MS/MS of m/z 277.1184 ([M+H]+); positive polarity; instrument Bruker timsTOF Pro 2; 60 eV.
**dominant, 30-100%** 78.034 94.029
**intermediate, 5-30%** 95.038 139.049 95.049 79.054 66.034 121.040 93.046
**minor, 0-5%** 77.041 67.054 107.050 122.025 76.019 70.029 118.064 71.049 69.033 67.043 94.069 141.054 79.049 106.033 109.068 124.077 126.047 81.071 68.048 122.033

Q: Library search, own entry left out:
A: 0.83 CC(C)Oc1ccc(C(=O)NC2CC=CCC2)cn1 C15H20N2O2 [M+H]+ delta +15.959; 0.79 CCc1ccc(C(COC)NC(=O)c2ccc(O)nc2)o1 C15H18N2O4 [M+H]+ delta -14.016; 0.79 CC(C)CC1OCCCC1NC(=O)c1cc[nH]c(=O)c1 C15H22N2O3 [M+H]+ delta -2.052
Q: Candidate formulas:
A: C14H16N2O4 (+0.4 ppm), C9H19F3N2O2S (-2.9 ppm), C7H13F5N6 (-3.8 ppm), C15H12N6 (-4.4 ppm); 24 CHNOPSFCl formulas within 10 ppm
Q: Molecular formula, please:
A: C14H16N2O4
Q: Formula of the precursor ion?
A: C14H17N2O4+
Q: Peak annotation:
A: 139.049 C6H7N2O2+; 121.040 C6H5N2O+; 95.049 C6H7O+; 95.038 C5H5NO+; 94.029 C5H4NO+; 79.054 C6H7+; 78.034 C5H4N+; 66.034 C4H4N+
Q: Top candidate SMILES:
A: O=C(NC(COC)c1ccc(C)o1)c1ccc(O)nc1
Q: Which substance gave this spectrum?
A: 6-hydroxy-N-[2-methoxy-1-(5-methylfuran-2-yl)ethyl]pyridine-3-carboxamide
